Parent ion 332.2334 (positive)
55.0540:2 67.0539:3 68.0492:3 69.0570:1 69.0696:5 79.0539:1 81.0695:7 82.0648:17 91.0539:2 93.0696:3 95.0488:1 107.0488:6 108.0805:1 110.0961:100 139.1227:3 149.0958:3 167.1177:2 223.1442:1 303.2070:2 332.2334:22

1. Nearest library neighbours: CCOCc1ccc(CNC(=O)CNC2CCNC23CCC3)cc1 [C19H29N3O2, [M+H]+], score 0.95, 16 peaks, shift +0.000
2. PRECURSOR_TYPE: [M+H]+
3. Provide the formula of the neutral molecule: C19H29N3O2
4. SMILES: CC(C)Oc1cccc(CNC(=O)CNC2CCNC23CCC3)c1
5. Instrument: Orbitrap ID-X
6. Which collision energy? merged NCE 20/30/60
